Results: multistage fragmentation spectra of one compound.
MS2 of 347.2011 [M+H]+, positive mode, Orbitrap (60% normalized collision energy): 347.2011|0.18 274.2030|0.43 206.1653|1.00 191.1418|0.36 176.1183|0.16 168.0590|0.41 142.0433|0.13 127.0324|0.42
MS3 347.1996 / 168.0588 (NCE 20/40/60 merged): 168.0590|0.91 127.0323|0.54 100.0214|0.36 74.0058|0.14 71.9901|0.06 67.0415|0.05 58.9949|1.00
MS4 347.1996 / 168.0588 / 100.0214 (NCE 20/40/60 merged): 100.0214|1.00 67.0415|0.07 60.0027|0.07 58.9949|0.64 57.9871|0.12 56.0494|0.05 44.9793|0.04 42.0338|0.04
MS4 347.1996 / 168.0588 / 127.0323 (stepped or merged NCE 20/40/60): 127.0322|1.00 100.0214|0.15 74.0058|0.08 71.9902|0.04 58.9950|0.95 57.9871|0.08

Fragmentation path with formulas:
C17H27N6S+, minus C10H17N3 gives C7H10N3S+, minus C2H3N gives C5H7N2S+
formula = C17H26N6S
smiles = Cc1nsc(N2CCN(c3nc(C(C)(C)C)nc(C)c3C)CC2)n1
name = 2-tert-butyl-4,5-dimethyl-6-[4-(3-methyl-1,2,4-thiadiazol-5-yl)piperazin-1-yl]pyrimidine
